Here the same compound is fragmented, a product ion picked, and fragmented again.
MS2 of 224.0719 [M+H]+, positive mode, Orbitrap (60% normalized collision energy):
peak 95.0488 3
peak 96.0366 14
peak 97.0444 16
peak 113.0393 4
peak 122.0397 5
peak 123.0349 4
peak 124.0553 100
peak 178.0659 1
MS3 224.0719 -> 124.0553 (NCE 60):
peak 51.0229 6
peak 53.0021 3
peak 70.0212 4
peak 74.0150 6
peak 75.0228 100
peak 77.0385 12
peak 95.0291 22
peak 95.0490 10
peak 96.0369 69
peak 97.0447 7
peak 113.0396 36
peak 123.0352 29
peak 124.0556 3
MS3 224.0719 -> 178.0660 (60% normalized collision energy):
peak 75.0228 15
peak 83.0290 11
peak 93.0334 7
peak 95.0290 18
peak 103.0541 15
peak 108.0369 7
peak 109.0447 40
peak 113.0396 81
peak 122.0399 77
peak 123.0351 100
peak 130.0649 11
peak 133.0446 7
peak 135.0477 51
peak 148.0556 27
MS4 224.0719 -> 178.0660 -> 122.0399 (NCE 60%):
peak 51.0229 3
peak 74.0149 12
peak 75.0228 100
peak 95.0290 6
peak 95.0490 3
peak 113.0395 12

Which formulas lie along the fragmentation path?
C11H11FNO3+ -(C4H4O3)-> C7H7FN+
C11H11FNO3+ -(CH2O2)-> C10H9FNO+ -(C3H4O)-> C7H5FN+
Determine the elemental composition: C11H10FNO3
Which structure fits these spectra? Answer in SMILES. c1cc(F)ccc1N1CC(C(=O)O)CC1=O
